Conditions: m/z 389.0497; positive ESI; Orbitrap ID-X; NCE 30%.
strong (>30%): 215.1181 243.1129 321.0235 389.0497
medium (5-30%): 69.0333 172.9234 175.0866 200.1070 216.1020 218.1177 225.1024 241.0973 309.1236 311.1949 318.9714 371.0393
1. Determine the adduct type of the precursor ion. [M+H]+
2. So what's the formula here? C18H17BrN2O3
3. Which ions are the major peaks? 321.0235 C14H14BrN2O2+, 243.1129 C14H15N2O2+, 215.1181 C13H15N2O+
4. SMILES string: O=C(Nc1ccc2c(c1)N(C(=O)C1CC1)CCC2)c1ccc(Br)o1
